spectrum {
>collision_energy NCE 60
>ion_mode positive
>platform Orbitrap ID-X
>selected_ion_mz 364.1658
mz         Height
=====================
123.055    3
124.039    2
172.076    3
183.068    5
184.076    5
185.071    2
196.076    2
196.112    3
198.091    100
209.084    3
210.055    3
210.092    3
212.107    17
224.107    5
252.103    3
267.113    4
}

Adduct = [M+H]+
Formula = C21H21N3O3
Class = Piperazinoazepines
Smiles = CC1(C)C=CN2C(=O)C3=CCCN3C(=O)C2CC12Nc1ccccc1C2=O
Name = Austamide
Reported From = Aspergillus ustus
